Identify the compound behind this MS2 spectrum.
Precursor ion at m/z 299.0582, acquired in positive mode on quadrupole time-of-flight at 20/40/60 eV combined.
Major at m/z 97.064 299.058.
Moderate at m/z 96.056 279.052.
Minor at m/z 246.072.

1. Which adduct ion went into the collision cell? [M+H]+
2. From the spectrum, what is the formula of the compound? C12H9F3N4S
3. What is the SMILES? Cn1cnnc1CSc1ccc(C#N)c(C(F)(F)F)c1
